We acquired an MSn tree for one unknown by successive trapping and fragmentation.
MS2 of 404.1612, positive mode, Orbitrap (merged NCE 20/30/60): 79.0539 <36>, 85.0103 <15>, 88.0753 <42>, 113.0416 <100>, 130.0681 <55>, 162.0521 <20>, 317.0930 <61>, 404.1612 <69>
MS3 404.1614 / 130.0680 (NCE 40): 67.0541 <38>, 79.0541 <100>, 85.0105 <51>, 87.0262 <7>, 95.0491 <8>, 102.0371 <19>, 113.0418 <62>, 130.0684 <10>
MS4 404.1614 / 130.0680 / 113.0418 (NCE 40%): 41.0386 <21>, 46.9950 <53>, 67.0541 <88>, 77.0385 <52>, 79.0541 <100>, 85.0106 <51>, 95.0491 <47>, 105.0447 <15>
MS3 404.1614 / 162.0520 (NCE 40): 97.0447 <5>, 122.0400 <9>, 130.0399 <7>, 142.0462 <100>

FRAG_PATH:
C18H25F3N3O2S+, minus C12H13F3N2O2 gives C6H12NS+, minus H3N gives C6H9S+
C18H25F3N3O2S+, minus C11H18N2O2S gives C7H7F3N+
1. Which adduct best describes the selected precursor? [M+H]+
2. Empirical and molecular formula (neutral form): C18H24F3N3O2S
3. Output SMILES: O=C(NCC1(N2CCOCC2)CCSCC1)Nc1ccccc1C(F)(F)F
